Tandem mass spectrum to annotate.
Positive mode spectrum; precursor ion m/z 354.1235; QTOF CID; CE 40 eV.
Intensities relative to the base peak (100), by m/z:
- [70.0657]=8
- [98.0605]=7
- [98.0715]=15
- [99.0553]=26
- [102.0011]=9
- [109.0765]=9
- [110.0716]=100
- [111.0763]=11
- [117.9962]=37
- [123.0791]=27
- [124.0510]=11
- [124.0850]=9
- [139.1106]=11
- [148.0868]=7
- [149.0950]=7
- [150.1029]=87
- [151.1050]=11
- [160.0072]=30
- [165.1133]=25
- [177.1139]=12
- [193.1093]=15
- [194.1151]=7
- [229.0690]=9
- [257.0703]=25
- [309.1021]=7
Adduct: [M+H]+
Formula: C14H19N5O4S
Smiles: Cc1noc(C)c1S(=O)(=O)NC1CCCN(c2ccnn2C)C1=O
